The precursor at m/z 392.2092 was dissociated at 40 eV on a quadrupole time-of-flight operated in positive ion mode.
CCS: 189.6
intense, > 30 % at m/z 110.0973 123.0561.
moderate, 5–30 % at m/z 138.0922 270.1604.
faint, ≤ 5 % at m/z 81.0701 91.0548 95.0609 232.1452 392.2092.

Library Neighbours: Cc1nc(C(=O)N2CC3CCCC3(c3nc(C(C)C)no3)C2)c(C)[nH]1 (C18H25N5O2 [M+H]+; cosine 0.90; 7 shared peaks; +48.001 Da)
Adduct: [M+H]+
Candidate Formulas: C17H28F3N5S (+0.4 ppm), C22H25N5O2 (+2.8 ppm), C17H31FN3O4P (-4.3 ppm); 63 CHNOPSFCl formulas within 10 ppm
Formula: C22H25N5O2
Fragments: 270.1604 C16H20N3O+; 123.0561 C6H7N2O+; 110.0973 C7H12N+
Groups: amide, benzene ring, pyrrolidine, imidazole
Smiles: CCc1nc(C(=O)N2CC3CCCC3(c3nc(Cc4ccccc4)no3)C2)c[nH]1
